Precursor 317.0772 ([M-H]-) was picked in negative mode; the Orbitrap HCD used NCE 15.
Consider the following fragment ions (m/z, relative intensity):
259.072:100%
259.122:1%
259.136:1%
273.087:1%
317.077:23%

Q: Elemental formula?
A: C15H14N2O6
Q: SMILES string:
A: O=C(O)COc1cccc2c1CN(C1CCC(=O)NC1=O)C2=O
